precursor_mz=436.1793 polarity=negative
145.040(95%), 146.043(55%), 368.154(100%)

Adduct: [M+Cl]-
Neutral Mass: 401.2103
Candidate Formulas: C15H25F2N9O2 (-0.1 ppm), C17H31N5O4S (+0.6 ppm), C25H27N3O2 (-1.1 ppm), C14H29F2N5O6 (+3.3 ppm); 38 CHNOPSFCl formulas within 5 ppm
Formula: C25H27N3O2
Smiles: C(=O)(NC1CC2(CCN(C)CC2)Oc2ccccc21)c1cc2ccccc2nc1C
Instrument: Orbitrap ID-X
Collision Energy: NCE 20%
